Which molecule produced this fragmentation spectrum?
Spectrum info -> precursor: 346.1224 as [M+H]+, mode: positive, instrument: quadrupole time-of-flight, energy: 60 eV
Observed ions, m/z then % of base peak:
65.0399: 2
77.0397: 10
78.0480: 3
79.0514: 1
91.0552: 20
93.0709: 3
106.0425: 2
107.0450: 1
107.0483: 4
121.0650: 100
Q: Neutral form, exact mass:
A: 345.1147
Q: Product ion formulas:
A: 121.0650 C8H9O+; 107.0483 C7H7O+; 91.0552 C7H7+; 77.0397 C6H5+
Q: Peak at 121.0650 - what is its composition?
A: C8H9O+
Q: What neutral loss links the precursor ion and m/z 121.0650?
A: C9H11N3O2S
Q: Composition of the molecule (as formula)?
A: C17H19N3O3S
Q: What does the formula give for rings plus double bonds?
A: 10
Q: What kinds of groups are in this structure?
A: amide, methoxy, benzene ring, thiazole
Q: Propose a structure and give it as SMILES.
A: COc1ccc(CN(C(=O)c2csc(NC(C)=O)n2)C2CC2)cc1
Q: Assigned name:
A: N-cyclopropyl-2-acetamido-N-[(4-methoxyphenyl)methyl]-1,3-thiazole-4-carboxamide
